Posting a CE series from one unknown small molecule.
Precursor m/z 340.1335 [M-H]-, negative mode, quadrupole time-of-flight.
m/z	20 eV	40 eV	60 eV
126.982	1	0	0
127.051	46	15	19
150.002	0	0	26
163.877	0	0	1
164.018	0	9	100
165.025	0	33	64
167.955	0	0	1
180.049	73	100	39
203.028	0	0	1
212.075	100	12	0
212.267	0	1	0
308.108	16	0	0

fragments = 308.108 C14H18N3O3S-, 212.075 C10H14NO2S-, 180.049 C9H10NOS-, 127.051 C5H7N2O2-
formula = C15H23N3O4S
smiles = CCNC(=O)CNC(=O)Nc1sc(C(C)(C)C)cc1C(=O)OC
